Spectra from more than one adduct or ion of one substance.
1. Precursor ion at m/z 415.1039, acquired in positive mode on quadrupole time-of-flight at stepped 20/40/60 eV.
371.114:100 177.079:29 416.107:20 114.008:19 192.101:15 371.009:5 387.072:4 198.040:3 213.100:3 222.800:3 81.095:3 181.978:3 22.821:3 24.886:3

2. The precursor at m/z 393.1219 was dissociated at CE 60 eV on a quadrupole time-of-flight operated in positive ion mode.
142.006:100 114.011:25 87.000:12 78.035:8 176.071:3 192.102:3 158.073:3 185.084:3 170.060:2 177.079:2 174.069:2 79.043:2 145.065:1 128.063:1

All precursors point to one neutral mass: 392.1147 from 415.1039 as [M+Na]+, 392.1146 from 393.1219 as [M+H]+.
Formula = C19H21ClN2O5
Fragments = from the [M+H]+ precursor, 192.102 C11H14NO2+; 176.071 C10H10NO2+; 142.006 C6H5ClNO+; 114.011 C5H5ClN+; 78.035 C5H4N+
Smiles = COc1cc2c(cc1OC)C(CC(=O)O)N(C(=O)c1cc(Cl)cn1C)CC2
